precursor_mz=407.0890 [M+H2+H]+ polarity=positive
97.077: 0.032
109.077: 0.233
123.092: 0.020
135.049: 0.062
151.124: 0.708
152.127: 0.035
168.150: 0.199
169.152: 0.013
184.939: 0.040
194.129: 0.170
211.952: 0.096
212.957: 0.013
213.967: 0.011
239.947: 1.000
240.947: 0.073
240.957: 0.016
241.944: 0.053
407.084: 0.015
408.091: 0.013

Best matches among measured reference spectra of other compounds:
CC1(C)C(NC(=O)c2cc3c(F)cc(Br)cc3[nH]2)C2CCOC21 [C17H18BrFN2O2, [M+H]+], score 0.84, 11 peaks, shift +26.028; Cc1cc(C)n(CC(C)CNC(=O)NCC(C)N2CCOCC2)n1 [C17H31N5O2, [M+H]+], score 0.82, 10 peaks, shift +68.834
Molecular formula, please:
C18H18BrFN4O
Compound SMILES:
Cc1nn(C)cc1C1CCCN1C(=O)c1cc2c(F)cc(Br)cc2[nH]1
Instrument:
Bruker timsTOF Pro 2
CE:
40 eV
